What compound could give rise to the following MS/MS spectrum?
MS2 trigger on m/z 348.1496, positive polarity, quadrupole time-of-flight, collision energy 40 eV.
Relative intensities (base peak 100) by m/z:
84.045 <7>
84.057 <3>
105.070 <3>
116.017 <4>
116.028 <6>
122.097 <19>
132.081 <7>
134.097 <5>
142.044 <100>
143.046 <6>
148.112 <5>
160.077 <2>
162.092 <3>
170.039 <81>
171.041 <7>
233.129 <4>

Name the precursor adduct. [M+H]+
Write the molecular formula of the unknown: C16H21N5O2S
Key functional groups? amide, thioether, benzene ring
Structure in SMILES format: Cc1cccc(C)c1NC(=O)CNC(=O)C(C)Sc1nncn1C
